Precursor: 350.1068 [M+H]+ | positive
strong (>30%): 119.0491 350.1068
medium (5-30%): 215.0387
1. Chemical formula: C18H15N5OS
2. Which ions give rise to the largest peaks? 215.0387 C10H7N4S+; 119.0491 C8H7O+
3. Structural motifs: amide, benzene ring, thiophene
4. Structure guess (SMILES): Cc1ccccc1C(=O)NCc1nnc2ccc(-c3ccsc3)nn12
5. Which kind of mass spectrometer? Orbitrap ID-X
6. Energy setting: 20% (normalized)
